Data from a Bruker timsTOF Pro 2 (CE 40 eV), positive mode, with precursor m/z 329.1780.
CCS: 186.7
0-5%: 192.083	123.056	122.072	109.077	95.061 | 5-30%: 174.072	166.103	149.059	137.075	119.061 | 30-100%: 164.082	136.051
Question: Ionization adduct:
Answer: [M+H]+
Question: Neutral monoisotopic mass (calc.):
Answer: 328.1699
Question: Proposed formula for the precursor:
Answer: C18H22FN4O+
Question: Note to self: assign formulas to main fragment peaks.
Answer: 174.072 C11H9FN+, 166.103 C10H13FN+, 164.082 C8H10N3O+, 149.059 C7H7N3O+, 137.075 C9H10F+, 136.051 C6H6N3O+, 119.061 C7H7N2+, 95.061 C5H7N2+
Question: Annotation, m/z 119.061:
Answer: C7H7N2+
Question: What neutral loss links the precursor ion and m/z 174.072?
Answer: C7H13N3O
Question: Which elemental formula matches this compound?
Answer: C18H21FN4O
Question: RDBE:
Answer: 10
Question: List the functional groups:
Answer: urea, benzene ring, pyrazole, aryl fluoride
Question: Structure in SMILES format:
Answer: C1CC1c1nn(C)cc1NC(=O)N1CCc2cc(F)cc(C)c2C1
